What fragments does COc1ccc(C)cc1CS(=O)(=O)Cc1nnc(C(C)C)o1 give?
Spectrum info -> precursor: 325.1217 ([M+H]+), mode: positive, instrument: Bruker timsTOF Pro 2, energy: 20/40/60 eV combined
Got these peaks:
        mz  Intensity
   77.0386         17
   79.0542         19
  103.0543         13
  105.0702         81
  107.0858          6
  135.0810        100
  229.1336          4
  261.1603         18
